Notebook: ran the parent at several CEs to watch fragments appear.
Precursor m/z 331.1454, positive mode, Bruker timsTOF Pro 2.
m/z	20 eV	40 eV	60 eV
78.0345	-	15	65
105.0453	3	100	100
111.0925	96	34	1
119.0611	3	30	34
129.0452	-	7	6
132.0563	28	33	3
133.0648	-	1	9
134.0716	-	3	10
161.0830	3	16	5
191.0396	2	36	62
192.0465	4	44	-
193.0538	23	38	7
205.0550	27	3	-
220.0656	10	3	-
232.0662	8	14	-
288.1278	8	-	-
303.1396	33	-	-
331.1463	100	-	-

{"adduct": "[M+H]+", "fragments": "205.0550 C9H9N4S+; 193.0538 C8H9N4S+; 192.0465 C8H8N4S+; 191.0396 C8H7N4S+; 161.0830 C8H9N4+; 78.0345 C5H4N+", "formula": "C14H18N8S", "smiles": "CCCCn1nnnc1CSc1nnc(-c2cccnc2)n1C", "name": "3-(5-{[(1-butyl-1H-1,2,3,4-tetrazol-5-yl)methyl]sulfanyl}-4-methyl-4H-1,2,4-triazol-3-yl)pyridine"}
